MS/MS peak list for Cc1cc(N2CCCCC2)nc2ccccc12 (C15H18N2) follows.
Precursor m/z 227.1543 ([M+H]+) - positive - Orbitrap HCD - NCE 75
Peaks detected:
- major (above 30% of base peak): 115.0544 142.0654 171.0920 197.1078
- moderate (5-30%): 41.0387 116.0496 140.0497 143.0732 144.0810 158.0841 159.0919 182.0843 183.0921 225.1393 227.1550
